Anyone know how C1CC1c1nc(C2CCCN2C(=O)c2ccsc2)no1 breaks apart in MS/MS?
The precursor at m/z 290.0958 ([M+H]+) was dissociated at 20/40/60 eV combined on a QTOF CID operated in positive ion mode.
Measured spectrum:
tall (30-100%): 110.991 [C5H3OS+]
medium (5-30%): 82.996 [C4H3S+] 180.048 [C9H10NOS+] 290.097 [C14H16N3O2S+]
